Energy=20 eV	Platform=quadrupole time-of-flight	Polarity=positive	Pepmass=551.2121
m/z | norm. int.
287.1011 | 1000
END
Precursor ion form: [2M+Na]+
Q: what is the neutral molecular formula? C13H16N2O4
Fragmentation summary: 287.1011 C13H16N2NaO4+
